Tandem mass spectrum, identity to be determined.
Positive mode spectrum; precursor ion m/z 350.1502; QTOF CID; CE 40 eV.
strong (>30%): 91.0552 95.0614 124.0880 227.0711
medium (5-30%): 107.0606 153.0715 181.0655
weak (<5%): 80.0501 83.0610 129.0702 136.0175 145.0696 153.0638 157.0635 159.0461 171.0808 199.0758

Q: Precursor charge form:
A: [M+H]+
Q: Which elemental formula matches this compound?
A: C20H19N3O3
Q: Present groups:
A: amide; phenol; benzene ring; pyrazole
Q: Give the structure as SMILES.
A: O=C(c1cc(OCc2ccccc2)ccc1O)N1CCc2[nH]ncc2C1
